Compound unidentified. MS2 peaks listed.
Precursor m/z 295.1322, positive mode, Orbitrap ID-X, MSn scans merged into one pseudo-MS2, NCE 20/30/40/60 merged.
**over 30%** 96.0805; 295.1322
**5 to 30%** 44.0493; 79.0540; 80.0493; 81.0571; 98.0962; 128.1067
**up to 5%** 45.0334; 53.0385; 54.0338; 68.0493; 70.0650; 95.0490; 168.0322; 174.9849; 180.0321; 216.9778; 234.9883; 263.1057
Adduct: [M+H]+. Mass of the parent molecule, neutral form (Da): 294.1247. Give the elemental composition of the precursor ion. C14H20ClN4O+. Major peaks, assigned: 96.0805 C6H10N+; 81.0571 C5H7N+; 80.0493 C5H6N+. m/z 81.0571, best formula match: C5H7N+. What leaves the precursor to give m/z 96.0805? C8H10ClN3O. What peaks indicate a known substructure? 70.0650 = pyrrolinium (proline/pyrrolidine immonium). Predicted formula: C14H19ClN4O. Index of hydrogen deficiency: 7. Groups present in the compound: methoxy; secondary amine; nitrile; pyridine; pyrrolidine; aryl chloride. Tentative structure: COCC1(CNc2nc(C)c(C#N)cc2Cl)CCCN1.
